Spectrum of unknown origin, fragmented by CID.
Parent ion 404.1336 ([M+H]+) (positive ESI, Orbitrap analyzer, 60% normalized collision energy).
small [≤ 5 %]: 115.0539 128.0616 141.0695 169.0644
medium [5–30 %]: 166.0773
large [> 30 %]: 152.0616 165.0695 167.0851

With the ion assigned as [M+H]+, the free molecule has mass 404.1336 - 1.0073 = 403.1263.
Tolerance 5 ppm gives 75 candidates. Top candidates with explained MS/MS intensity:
C20H21NO8 -1.0 ppm, 100%
C16H17F4N5O3 -1.1 ppm, 100%
C15H18N9O3P -1.7 ppm, 100%
C21H17N5O4 -4.3 ppm, 100%
Fragment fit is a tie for C21H17N5O4 and C20H21NO8. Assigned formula C21H17N5O4 (-4.3 ppm, RDBE 16).
Observed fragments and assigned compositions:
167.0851 C13H11+, loss of C8H7N5O4
166.0773 C13H10+, loss of C8H8N5O4
165.0695 C13H9+, loss of C8H9N5O4
Fragment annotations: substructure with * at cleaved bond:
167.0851 *C(c1ccccc1)c1ccccc1
166.0773 *C(c1ccccc1)c1ccccc1
165.0695 *C(c1ccccc1)c1ccccc1
The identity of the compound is O=C(O)Cn1cnc2c(NC(=O)OC(c3ccccc3)c3ccccc3)ncnc21, formula C21H17N5O4.
